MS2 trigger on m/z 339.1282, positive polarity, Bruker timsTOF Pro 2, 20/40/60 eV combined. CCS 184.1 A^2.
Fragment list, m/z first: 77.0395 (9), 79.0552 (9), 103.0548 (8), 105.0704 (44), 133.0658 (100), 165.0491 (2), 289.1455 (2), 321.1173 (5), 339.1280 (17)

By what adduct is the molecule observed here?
[M+H]+
Do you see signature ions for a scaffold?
77.0395 = phenyl
Top-ranked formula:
C18H18N4OS
Write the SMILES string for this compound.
Cc1cc(C)cc(C(=O)Nc2ccccc2Sc2nncn2C)c1
